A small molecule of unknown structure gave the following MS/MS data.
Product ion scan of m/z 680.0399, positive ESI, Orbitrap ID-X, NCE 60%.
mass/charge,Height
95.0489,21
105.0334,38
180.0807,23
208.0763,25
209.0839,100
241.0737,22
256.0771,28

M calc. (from [M+NH4]+): 680.0399 - 18.0338 = 662.0061 Da
Allowing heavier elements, C25H14BrF11N2O2 fits at -0.3 ppm (RDBE 14).
Formulas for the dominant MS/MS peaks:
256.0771 C15H11FNO2+, loss of C10H7BrF10N2
209.0839 C14H11NO+, loss of C11H7BrF11N2O
180.0807 C13H10N+, loss of C12H8BrF11N2O2
105.0334 C7H5O+, loss of C18H13BrF11N3O; benzoyl
Fragment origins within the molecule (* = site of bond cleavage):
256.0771 *C(=O)c1cccc(N(C)C(=O)c2ccccc2)c1F
209.0839 *c1cccc(N(C)C(=O)c2ccccc2)c1*
105.0334 *C(=O)c1ccccc1
It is broflanilide, C25H14BrF11N2O2; SMILES string CN(C(=O)c1ccccc1)c1cccc(C(=O)Nc2c(Br)cc(C(F)(C(F)(F)F)C(F)(F)F)cc2C(F)(F)F)c1F.
